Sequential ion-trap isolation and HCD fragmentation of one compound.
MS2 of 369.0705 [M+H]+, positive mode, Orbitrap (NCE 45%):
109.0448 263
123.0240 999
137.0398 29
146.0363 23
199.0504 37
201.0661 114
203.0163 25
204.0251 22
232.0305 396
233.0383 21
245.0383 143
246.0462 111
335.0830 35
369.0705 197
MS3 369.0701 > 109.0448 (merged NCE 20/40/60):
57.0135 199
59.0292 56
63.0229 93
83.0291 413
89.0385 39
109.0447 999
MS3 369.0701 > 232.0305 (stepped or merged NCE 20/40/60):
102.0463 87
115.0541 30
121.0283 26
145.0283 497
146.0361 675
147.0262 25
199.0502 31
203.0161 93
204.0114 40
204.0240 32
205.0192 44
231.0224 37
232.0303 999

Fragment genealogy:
C19H14FN2O3S+ -(C12H8N2O3S)-> C7H6F+
formula	C19H13FN2O3S
smiles	O=C(CSc1ccc(-c2ccc3c(c2)OCO3)nn1)c1ccc(F)cc1
